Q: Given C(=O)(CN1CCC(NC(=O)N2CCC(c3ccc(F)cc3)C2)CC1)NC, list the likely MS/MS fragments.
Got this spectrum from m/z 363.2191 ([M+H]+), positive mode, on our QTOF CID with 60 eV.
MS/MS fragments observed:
msms = [
    (96.0444, 5),
    (96.0810, 12),
    (109.0451, 42),
    (129.0700, 5),
    (134.0532, 7),
    (139.0872, 100),
    (147.0607, 5),
    (149.0769, 34)
]
Ion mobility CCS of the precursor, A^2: 194.8
